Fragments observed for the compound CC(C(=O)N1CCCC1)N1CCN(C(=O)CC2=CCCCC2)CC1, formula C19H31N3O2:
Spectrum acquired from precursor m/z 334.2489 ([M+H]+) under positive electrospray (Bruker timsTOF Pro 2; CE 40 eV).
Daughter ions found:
```text
113.108;999 (C6H13N2+)
235.181;816 (C14H23N2O+)
95.086;229 (C7H11+)
123.081;156 (C8H11O+)
192.139;114 (C12H18NO+)
139.087;88 (C7H11N2O+)
166.123;51 (C10H16NO+)
70.065;42 (C4H8N+)
84.081;31 (C5H10N+)
98.084;25 (C5H10N2+)
212.176;21 (C11H22N3O+)
```
